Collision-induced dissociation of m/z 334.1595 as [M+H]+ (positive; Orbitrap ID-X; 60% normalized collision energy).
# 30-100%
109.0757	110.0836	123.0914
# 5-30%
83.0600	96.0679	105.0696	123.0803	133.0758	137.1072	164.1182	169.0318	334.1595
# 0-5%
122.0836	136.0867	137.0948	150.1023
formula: C17H23N3O2S
smiles: Cc1ccc(S(=O)(=O)N2CCC(c3cncn3C)CC2)cc1C
